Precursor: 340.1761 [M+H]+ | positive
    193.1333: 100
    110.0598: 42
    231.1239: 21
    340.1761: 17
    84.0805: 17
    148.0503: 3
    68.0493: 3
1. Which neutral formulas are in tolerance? C18H21N5O2 (-2.1 ppm), C10H23ClFN9O (-2.9 ppm), C13H24F3N5S (-4.8 ppm); 18 CHNOPSFCl formulas within 5 ppm
2. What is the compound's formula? C18H21N5O2
3. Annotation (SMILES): Cc1noc(C)c1CN1CCCCC1c1nc(-c2cccnc2)no1
4. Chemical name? 3-(5-{1-[(3,5-DIMETHYL-1,2-OXAZOL-4-YL)METHYL]PIPERIDIN-2-YL}-1,2,4-OXADIAZOL-3-YL)PYRIDINE
5. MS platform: Orbitrap ID-X
6. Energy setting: NCE 20%
